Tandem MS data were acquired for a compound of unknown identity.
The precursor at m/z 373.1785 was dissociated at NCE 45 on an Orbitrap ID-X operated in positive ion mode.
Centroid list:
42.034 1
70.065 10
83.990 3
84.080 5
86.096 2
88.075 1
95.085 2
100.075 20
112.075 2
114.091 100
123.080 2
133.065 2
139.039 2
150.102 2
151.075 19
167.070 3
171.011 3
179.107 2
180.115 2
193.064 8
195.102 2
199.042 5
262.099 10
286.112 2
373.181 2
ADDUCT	[M+H]+
PRECURSOR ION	C17H29N2O5S+
FRAGMENTS	199.042 C9H11O3S+; 193.064 C6H13N2O3S+; 151.075 C9H11O2+; 114.091 C6H12NO+; 100.075 C5H10NO+; 84.080 C5H10N+; 70.065 C4H8N+
DIAGNOSTIC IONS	100.075 = methylene-morpholinium
FORMULA	C17H28N2O5S
RDBE	5
GROUPS	tertiary amine, sulfonamide, benzene ring, morpholine
SMILES	S(=O)(=O)(NCCN1CCOCC1)c1cc(OCC)c(C)cc1OCC
NAME	2,5-diethoxy-4-methyl-N-[2-(4-morpholinyl)ethyl]benzenesulfonamide
